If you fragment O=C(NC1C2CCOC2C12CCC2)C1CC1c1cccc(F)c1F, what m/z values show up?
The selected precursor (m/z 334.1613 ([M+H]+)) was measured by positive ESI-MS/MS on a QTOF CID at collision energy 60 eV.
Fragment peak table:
Abundant (>30%): [163.0359 143.0297 133.0455 127.0359 91.0545]
Less abundant (5-30%): [181.0461 180.0387 153.0516 151.0358 109.0650 81.0701 79.0544 77.0389]
Low abundance (<5%): [131.0496 95.0497]
CCS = 178.8
